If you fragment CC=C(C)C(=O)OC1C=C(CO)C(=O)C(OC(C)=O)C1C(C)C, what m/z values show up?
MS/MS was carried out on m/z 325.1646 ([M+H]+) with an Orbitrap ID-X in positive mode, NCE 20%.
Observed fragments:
[55.0543] 10 C4H7+ | [71.0492] 3 C4H7O+ | [81.0336] 2 C5H5O+ | [83.0492] 100 C5H7O+ | [95.0492] 6 C6H7O+ | [101.0599] 2 C5H9O2+ | [109.1013] 2 C8H13+ | [119.0858] 3 C9H11+ | [123.0442] 39 C7H7O2+ | [135.0808] 3 C9H11O+ | [137.0963] 18 C9H13O+ | [147.0806] 6 C10H11O+ | [165.0913] 44 C10H13O2+ | [183.1019] 3 C10H15O3+ | [207.1020] 22 C12H15O3+ | [225.1126] 6 C12H17O4+
